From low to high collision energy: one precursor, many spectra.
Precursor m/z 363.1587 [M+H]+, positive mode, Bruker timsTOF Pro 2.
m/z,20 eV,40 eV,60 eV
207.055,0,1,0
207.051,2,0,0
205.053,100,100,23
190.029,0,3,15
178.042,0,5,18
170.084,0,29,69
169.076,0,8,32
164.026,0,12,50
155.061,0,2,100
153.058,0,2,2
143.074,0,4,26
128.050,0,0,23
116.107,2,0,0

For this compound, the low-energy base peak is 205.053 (C11H10ClN2+) and the high-energy base peak is 155.061 (C10H7N2+).
- Give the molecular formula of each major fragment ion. 205.053 C11H10ClN2+; 170.084 C11H10N2+; 169.076 C11H9N2+; 155.061 C10H7N2+
- Elemental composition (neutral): C18H23ClN4O2
- Best-matching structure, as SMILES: c1cc(C(NC(=O)NC2CCCCC2O)c2ccn(C)n2)ccc1Cl
- Identify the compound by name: 1-[(4-chlorophenyl)(1-methyl-1H-pyrazol-3-yl)methyl]-3-[(1S,2S)-2-hydroxycyclohexyl]urea
